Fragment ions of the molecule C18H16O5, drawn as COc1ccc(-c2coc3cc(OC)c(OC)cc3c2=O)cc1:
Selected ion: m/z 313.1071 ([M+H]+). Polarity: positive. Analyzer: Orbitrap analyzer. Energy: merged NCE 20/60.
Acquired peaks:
mz,intensity,formula
121.0645,4,
211.0754,3,
213.0909,6,
227.0702,3,
239.0703,5,C15H11O3+
241.0859,5,C15H13O3+
252.0781,4,C16H12O3+
255.0652,3,C15H11O4+
257.1171,4,
269.0810,12,C16H13O4+
297.0760,17,C17H13O5+
313.1070,100,C18H17O5+
